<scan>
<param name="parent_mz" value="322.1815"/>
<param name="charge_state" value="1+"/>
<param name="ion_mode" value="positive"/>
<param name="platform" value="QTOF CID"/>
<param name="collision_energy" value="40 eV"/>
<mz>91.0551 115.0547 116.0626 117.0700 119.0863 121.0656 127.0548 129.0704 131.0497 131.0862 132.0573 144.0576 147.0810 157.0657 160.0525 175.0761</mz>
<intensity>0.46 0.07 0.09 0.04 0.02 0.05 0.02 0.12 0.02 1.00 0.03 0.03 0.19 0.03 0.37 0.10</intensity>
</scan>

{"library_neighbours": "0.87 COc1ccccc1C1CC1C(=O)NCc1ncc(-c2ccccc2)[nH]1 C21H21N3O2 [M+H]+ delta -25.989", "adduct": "[M+H]+", "neutral_mass": "321.1729", "formula": "C21H23NO2", "fragments": "160.0525 C10H8O2+; 147.0810 C10H11O+; 131.0862 C10H11+; 129.0704 C10H9+; 91.0551 C7H7+", "smiles": "COc1ccccc1C1CC1C(=O)NCC1CCc2ccccc21"}
